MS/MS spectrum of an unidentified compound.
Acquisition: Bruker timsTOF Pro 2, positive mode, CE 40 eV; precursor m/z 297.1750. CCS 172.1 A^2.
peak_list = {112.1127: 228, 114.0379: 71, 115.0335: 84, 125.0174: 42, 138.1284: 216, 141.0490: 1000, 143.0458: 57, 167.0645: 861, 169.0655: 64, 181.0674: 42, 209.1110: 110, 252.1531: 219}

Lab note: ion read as [M+H]+, so M = 297.1750 - 1.0073 = 296.1677 Da.
My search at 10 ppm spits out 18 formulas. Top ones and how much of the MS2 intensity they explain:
C14H24N4OS +2.2 ppm, 96%
C13H26ClFN2O2 +3.5 ppm, 82%
C12H26FN2O3P +4.1 ppm, 56%
C11H22F2N4O3 +5.8 ppm, 27%
Checked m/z 115.0335 again - fits C4H7N2S+ under C14H24N4OS, nothing fits under C13H26ClFN2O2.
The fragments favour C14H24N4OS (+2.2 ppm; RDBE 5).
Diagnostic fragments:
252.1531 C13H22N3S+, loss of formamide (or NH3 + CO) (CH3NO)
209.1110 C11H17N2S+, loss of C3H8N2O
167.0645 C8H11N2S+, loss of C6H14N2O
141.0490 C6H9N2S+, loss of C8H16N2O
138.1284 C9H16N+, loss of C5H9N3OS
115.0335 C4H7N2S+, loss of C10H18N2O
112.1127 C7H14N+, loss of C7H11N3OS
Substructures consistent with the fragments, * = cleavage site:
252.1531 *C(CCCC)N1CCN(c2nc(C)cs2)CC1
167.0645 *CCN(CC*)c1nc(C)cs1
115.0335 *N(*)c1nc(C)cs1
The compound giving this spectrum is 2-[4-(4-methyl-1,3-thiazol-2-yl)piperazin-1-yl]hexanamide, C14H24N4OS, SMILES CCCCC(C(N)=O)N1CCN(c2nc(C)cs2)CC1.
